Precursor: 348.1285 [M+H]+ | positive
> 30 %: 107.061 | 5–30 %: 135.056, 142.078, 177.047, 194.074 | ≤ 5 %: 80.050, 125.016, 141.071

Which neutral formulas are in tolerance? C12H23F2NO6S (-0.6 ppm), C17H24Cl2FNO (-1.9 ppm), C18H19ClFN3O (+3.3 ppm), C8H17ClF3N9O (+4.5 ppm), C14H23FN3O2PS (-5.9 ppm); 71 CHNOPSFCl formulas within 10 ppm. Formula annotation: C18H19ClFN3O. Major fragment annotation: 141.071 C8H10FO+; 135.056 C7H7N2O+. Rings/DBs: 10. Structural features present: amide; benzene ring; piperidine; pyrimidine; aryl chloride. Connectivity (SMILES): c1cccc(C2(F)CCN(C(=O)C(C)c3ncccn3)CC2)c1Cl. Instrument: Bruker timsTOF Pro 2. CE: 40 eV. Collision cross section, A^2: 177.0.
